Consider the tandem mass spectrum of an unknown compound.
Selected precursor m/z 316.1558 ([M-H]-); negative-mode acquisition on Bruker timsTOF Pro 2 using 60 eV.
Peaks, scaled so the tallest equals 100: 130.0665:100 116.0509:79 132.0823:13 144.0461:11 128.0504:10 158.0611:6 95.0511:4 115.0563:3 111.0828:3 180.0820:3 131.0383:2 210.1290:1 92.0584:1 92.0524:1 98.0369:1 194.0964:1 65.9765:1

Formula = C18H23NO4
Rdbe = 8
Smiles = CC1OC(C)C(C(=O)N2CC(CC(=O)O)c3ccccc32)C1C
